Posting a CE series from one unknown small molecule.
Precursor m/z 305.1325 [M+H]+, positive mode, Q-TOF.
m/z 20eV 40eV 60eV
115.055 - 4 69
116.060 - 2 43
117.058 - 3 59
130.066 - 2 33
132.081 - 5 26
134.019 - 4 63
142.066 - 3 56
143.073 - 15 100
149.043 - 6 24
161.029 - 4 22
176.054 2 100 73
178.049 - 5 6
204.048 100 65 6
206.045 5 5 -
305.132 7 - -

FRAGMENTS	204.048 C11H10NOS+, 176.054 C10H10NS+, 161.029 C9H7NS+
FORMULA	C16H20N2O2S
SMILES	Cc1sc(-n2cccc2)c(C(=O)NCC2CCOC2)c1C
